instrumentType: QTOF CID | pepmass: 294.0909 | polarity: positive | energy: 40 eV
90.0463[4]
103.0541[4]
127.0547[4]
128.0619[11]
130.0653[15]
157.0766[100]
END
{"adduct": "[M+H]+", "formula": "C13H15N3O3S", "smiles": "CC(C(N)=O)S(=O)(=O)Cc1ccc(-n2cccn2)cc1", "name": "2-{[4-(1H-pyrazol-1-yl)phenyl]methanesulfonyl}propanamide"}
